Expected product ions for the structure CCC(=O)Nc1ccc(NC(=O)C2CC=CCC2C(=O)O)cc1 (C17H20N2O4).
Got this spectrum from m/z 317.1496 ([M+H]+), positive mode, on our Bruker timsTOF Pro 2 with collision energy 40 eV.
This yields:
• [191.083]=75 = C10H11N2O2+
• [165.103]=190 = C9H13N2O+
• [163.087]=142 = C9H11N2O+
• [109.076]=132 = C6H9N2+
• [107.061]=999 = C6H7N2+
• [81.070]=101 = C6H9+
• [79.054]=134 = C6H7+
